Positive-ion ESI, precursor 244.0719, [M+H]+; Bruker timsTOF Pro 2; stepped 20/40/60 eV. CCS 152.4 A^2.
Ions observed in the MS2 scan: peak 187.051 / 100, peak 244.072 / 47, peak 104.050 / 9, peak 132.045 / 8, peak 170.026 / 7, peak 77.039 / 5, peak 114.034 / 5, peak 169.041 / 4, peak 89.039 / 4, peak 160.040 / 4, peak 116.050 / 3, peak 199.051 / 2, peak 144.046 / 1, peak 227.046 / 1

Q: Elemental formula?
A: C12H9N3O3
Q: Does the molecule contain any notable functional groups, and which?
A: amide; benzene ring; furan; pyrimidine
Q: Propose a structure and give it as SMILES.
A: NC(=O)Cn1cnc2c(oc3ccccc32)c1=O
